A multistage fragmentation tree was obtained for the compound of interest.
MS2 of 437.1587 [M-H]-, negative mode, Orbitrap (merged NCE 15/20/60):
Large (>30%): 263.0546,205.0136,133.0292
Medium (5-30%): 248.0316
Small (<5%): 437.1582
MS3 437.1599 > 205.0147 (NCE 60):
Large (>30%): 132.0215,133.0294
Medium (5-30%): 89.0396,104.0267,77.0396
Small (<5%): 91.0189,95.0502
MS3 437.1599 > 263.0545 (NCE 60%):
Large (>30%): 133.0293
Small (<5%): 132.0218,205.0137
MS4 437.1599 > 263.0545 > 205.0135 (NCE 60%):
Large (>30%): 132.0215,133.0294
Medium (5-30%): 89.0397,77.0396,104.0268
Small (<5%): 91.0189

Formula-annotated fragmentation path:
C25H25O7- -(C12H14O)-> C13H11O6- -(C3H6O)-> C10H5O5-
- Determine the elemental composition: C25H26O7
- Likely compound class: Fatty Acyls / Fatty acid esters
- Can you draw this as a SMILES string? COC(=O)C1(Cc2ccc(O)c(CC=C(C)C)c2)OC(=O)C(OC)=C1c1ccc(O)cc1
- Give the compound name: 2-O-methylbutyrolactone I
